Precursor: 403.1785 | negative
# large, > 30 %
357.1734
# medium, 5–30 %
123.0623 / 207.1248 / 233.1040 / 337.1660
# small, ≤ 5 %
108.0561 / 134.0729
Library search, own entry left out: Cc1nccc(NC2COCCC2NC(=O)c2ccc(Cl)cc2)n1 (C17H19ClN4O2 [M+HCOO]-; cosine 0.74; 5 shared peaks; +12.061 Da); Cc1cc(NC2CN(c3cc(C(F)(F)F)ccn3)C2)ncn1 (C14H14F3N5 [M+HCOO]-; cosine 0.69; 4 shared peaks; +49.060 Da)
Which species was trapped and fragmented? [M+HCOO]-
Give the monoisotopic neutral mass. 358.1805
Identify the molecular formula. C19H23FN4O2
What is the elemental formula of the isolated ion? C20H24FN4O4-
Determine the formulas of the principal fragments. 357.1734 C19H22FN4O2-; 337.1660 C19H21N4O2-; 233.1040 C11H13N4O2-; 207.1248 C10H15N4O-; 123.0623 C8H8F-
Anyone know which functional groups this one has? amide, benzene ring, pyrimidine, aryl fluoride
Enter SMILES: Cc1ccc(F)c(CC(=O)NC2CCOCC2Nc2ccnc(C)n2)c1
Instrument: Bruker timsTOF Pro 2
CE: 20/40/60 eV combined
Collision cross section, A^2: 193.5
